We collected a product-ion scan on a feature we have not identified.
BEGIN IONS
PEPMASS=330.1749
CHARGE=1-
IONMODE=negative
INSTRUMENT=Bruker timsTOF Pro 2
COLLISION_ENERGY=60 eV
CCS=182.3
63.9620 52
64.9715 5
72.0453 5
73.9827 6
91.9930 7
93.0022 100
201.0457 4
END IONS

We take [M-H]-, so the intact neutral weighs 330.1749 + 1.0073 = 331.1822 Da.
formula_candidates=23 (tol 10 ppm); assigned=C16H29NO4S; error=+1.3 ppm; rdbe=3
Which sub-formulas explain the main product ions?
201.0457 C8H11NO3S-, loss of C8H17O
93.0022 C2H5O2S-, loss of C14H23NO2
91.9930 C2H4O2S-, loss of C14H24NO2
73.9827 C2H2OS-, loss of C14H26NO3
72.0453 C3H6NO-, loss of C13H22O3S
64.9715 HO2S-, loss of C16H27NO2
63.9620 O2S-, loss of C16H28NO2
Structural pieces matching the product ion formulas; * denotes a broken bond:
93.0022 *C(C)S(*)(=O)=O
91.9930 *C(C)S(*)(=O)=O
72.0453 *NC(=O)C(*)C
Annotated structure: 2-[(4,4-dimethylcyclohexyl)sulfonyl]-N-[(oxolan-2-yl)methyl]propanamide (C16H29NO4S), CC(C(=O)NCC1CCCO1)S(=O)(=O)C1CCC(C)(C)CC1
